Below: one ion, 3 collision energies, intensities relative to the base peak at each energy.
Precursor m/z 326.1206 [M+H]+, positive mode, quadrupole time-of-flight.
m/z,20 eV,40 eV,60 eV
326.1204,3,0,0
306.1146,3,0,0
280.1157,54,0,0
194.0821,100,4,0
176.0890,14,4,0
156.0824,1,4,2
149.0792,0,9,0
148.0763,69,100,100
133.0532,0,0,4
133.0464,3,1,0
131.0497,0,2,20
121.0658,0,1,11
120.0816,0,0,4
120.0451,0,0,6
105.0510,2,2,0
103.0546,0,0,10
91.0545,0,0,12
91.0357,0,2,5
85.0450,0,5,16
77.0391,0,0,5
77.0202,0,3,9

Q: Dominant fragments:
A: 280.1157 C15H16F2NO2+; 176.0890 C8H12F2NO+; 148.0763 C9H10NO+; 91.0545 C7H7+; 85.0450 C5H6F+
Q: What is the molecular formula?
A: C16H17F2NO4
Q: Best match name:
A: 4-[2-(3,3-difluorocyclobutyl)acetyl]-2,3,4,5-tetrahydro-1,4-benzoxazepine-5-carboxylic acid
Q: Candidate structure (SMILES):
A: O=C(O)C1c2ccccc2OCCN1C(=O)CC1CC(F)(F)C1
